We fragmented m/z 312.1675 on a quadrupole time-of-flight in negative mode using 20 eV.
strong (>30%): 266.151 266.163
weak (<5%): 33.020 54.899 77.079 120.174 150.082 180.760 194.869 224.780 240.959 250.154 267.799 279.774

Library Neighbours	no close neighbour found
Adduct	[M+HCOO]-
Formula	C12H21N5O2
Fragments	266.163 C12H20N5O2-
Neutral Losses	CH2O2 (formic acid from the adduct) to 266.163
Smiles	CC1CCC(NC(=O)NCc2n[nH]c(=O)n2C)CC1
